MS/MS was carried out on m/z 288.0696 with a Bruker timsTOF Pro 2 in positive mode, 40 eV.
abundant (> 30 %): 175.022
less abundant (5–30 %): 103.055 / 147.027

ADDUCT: [M+H-NH3]+
PRECURSOR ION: C15H14NO3S+
FORMULA: C15H16N2O3S
GROUPS: amide; benzene ring; morpholine; thiophene
SMILES: Cc1ccc2sc(C(=O)N3CCOCC3C(N)=O)cc2c1
